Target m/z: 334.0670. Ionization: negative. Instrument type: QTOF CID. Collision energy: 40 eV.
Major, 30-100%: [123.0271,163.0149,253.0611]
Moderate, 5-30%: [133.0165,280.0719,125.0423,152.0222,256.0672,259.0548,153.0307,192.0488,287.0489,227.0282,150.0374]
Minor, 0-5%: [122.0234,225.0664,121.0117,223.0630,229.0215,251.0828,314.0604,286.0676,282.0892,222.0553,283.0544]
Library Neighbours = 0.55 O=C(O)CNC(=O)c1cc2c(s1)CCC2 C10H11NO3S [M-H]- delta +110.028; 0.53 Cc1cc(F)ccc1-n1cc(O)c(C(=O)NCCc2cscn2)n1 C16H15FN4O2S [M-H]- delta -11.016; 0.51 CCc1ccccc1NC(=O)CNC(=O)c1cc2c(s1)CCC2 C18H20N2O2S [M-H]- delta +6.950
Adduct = [M-H]-
Formula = C15H14FN3O3S
Precursor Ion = C15H13FN3O3S-
Smiles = O=C(Nc1cc([N+](=O)[O-])ccc1F)c1scnc1C1CCCC1
